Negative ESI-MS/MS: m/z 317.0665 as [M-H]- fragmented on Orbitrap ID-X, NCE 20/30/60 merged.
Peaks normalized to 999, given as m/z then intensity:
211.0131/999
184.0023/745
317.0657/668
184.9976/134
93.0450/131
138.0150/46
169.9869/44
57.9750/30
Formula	C15H12F2N4S
Groups	benzene ring; pyridine; thiazole; aryl fluoride
Smiles	Fc1cc(F)c2nc(NC3CN(c4ccccn4)C3)sc2c1
